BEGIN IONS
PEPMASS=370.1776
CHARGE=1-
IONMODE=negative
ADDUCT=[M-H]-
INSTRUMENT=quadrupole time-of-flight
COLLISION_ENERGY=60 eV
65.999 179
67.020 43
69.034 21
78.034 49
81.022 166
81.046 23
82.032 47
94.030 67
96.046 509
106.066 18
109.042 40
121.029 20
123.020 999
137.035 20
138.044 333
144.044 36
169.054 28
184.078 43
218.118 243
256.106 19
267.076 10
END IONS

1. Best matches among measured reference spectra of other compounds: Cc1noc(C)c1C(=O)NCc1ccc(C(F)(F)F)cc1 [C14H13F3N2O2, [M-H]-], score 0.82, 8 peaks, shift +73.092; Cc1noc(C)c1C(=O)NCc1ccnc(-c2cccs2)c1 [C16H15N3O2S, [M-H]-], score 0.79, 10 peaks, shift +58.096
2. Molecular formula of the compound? C20H25N3O4
3. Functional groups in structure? amide; benzene ring; morpholine
4. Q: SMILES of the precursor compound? Cc1noc(C)c1C(=O)NCc1ccc(C(=O)N2CC(C)OC(C)C2)cc1
